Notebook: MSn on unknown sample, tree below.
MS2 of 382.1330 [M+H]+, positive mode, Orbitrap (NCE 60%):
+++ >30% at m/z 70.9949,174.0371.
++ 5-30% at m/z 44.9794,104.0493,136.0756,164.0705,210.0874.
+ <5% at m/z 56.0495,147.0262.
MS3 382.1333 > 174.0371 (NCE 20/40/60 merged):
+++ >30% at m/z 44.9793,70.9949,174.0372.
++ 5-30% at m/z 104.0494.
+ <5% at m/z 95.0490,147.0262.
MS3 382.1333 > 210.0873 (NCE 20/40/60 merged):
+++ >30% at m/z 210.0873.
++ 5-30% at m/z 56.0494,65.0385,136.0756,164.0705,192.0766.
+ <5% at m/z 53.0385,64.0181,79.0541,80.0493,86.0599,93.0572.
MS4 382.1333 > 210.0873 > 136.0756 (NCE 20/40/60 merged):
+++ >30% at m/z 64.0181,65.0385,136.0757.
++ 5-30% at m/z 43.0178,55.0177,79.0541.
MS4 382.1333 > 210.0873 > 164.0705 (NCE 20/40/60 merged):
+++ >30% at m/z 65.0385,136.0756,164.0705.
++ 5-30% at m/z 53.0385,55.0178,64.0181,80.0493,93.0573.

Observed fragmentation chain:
C19H20N5O2S+ -(C9H12N4O2)-> C10H8NS+
{"formula": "C19H19N5O2S", "smiles": "O=C(NCc1csc(-c2ccccc2)n1)c1ccc(N2CCOCC2)nn1"}
